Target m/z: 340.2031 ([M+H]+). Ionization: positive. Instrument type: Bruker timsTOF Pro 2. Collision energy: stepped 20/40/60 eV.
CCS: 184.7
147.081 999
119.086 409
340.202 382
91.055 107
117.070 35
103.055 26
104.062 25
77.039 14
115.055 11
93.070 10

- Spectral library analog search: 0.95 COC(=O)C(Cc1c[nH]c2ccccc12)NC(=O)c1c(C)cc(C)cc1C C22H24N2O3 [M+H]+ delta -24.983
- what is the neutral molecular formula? C20H25N3O2
- The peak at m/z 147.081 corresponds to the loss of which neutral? C10H15N3O
- Structure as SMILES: Cc1cc(C)c(C(=O)NCc2cccc(N3CCOCC3)n2)c(C)c1
